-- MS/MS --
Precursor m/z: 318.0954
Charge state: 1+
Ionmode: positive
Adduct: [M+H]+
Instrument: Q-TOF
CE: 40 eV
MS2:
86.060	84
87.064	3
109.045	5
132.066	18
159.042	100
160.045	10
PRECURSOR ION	C14H15F3NO4+
FRAGMENTS	159.042 C8H6F3+; 132.066 C5H10NO3+; 109.045 C7H6F+; 86.060 C4H8NO+
FORMULA	C14H14F3NO4
GROUPS	carboxylic acid, amide, benzene ring, morpholine, trifluoromethyl
SMILES	O=C(O)C1COCCN1C(=O)Cc1cccc(C(F)(F)F)c1
